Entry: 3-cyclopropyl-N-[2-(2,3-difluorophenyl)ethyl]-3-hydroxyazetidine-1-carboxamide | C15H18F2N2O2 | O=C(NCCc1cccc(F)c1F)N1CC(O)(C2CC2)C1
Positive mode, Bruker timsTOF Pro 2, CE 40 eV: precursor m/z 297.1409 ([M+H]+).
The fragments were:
s 30-100%: 77.0390 [C6H5+], 79.0548, 80.0501, 81.0578 [C5H7N+], 96.0813 [C6H10N+], 141.0514 [C8H7F2+] | m 5-30%: 101.0391 [C8H5+], 121.0450 [C8H6F+]
